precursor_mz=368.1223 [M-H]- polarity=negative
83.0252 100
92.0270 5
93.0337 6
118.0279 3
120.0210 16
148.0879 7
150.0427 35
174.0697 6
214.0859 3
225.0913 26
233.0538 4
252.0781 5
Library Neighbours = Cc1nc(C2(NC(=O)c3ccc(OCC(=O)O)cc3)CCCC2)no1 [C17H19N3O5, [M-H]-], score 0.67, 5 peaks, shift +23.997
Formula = C17H18F3N3O3
Rdbe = 9
Smiles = Cc1nc(C2(NC(=O)c3ccc(OCC(F)(F)F)cc3)CCCC2)no1
Instrument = Bruker timsTOF Pro 2
Collision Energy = 40 eV
Ccs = 190.9
